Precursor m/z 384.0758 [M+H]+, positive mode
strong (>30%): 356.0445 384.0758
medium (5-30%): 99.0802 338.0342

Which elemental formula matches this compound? C18H19Cl2NO4
What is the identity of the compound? ethyl 5,7-dichloro-1-[(oxan-4-yl)methyl]-4-oxo-1,4-dihydroquinoline-3-carboxylate
Q: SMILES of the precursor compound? C1CC(Cn2cc(C(=O)OCC)c(=O)c3c(Cl)cc(Cl)cc32)CCO1
Instrument: Orbitrap ID-X
Collision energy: 20% (normalized)
